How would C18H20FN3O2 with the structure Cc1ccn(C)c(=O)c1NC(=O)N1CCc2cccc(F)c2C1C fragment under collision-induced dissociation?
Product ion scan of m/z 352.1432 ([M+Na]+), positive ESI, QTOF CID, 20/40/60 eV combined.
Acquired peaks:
1) 109.045,4
2) 115.032,5
3) 140.053,7
4) 166.011,7
5) 167.013,8
6) 187.048,100
7) 266.081,3
8) 352.143,44
